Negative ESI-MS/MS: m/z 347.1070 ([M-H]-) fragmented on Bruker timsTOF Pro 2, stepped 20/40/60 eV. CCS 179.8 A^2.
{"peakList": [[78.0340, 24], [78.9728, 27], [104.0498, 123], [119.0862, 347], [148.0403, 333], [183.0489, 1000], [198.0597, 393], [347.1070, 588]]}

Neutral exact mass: 348.1144. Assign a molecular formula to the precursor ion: C17H19N2O4S-. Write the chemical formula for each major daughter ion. 198.0597 C9H12NO2S-; 183.0489 C9H11O2S-; 148.0403 C8H6NO2-; 119.0862 C9H11-; 104.0498 C7H6N-. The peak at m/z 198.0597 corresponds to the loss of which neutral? C8H7NO2. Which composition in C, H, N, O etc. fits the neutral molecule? C17H20N2O4S. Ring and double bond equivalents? 9. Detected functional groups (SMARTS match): carboxylic acid, sulfonamide, benzene ring, pyridine. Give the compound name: 3-(pyridin-4-yl)-2-(2,4,6-trimethylbenzenesulfonamido)propanoic acid. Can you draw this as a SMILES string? c1(C)cc(C)cc(C)c1S(=O)(=O)NC(Cc1ccncc1)C(=O)O.
